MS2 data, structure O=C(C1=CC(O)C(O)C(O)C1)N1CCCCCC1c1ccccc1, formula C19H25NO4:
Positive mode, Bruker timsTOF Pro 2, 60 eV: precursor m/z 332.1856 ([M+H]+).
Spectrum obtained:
(65.039,115) "C5H5+";(67.054,35) "C5H7+";(77.040,23) "C6H5+";(81.033,23) "C5H5O+";(83.049,208) "C5H7O+";(91.055,1000) "C7H7+";(93.034,133) "C6H5O+";(103.056,23) "C8H7+";(111.044,56) "C6H7O2+";(115.055,360) "C9H7+";(117.071,279) "C9H9+";(121.028,59) "C7H5O2+";(129.071,65) "C10H9+";(131.085,27) "C10H11+";(132.083,31) "C9H10N+";(174.128,60) "C12H16N+"
CCS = 177.2
